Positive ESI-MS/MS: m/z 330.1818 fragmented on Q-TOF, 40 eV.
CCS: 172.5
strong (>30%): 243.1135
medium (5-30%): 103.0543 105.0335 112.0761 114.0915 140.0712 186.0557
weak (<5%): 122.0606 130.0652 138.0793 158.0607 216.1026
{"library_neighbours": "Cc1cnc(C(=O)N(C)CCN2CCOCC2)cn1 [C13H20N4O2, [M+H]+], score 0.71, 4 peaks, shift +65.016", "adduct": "[M+H]+", "formula": "C18H23N3O3", "fragments": "243.1135 C14H15N2O2+, 186.0557 C11H8NO2+, 158.0607 C10H8NO+, 140.0712 C7H10NO2+, 130.0652 C9H8N+, 122.0606 C7H8NO+, 114.0915 C6H12NO+, 112.0761 C6H10NO+", "neutral_losses": "C4H9NO (morpholine) to 243.1135", "smiles": "CN(CCN1CCOCC1)C(=O)Cc1coc(-c2ccccc2)n1"}
